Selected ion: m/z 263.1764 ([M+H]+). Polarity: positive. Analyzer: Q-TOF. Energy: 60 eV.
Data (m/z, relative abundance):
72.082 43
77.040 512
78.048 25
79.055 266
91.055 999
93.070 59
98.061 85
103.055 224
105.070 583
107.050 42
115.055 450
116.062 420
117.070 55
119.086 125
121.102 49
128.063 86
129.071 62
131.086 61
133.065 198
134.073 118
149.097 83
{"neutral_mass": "262.1681", "precursor_ion": "C15H23N2O2+", "fragments": "105.070 C8H9+; 91.055 C7H7+; 77.040 C6H5+", "diagnostic_ions": "91.055 = benzyl/tropylium; 77.040 = phenyl", "formula": "C15H22N2O2", "rdbe": "6", "groups": "phenol, urea, benzene ring, pyrrolidine", "smiles": "Cc1cc(CCNC(=O)N2CCCC2)cc(C)c1O"}
